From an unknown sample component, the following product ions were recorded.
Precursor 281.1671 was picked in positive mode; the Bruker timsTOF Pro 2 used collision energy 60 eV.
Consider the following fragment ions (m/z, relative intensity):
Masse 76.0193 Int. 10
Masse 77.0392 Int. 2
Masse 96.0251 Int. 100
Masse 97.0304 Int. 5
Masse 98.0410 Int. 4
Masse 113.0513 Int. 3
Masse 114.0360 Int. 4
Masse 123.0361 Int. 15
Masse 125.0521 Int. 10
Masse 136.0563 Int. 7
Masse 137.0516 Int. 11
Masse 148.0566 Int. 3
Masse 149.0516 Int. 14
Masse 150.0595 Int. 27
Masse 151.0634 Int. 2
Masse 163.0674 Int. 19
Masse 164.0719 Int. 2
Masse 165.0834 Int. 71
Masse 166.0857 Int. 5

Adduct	[M+H]+
Formula	C15H21FN2O2
Smiles	CC1(O)CCOCC1C1CCCN1c1ccc(F)cn1
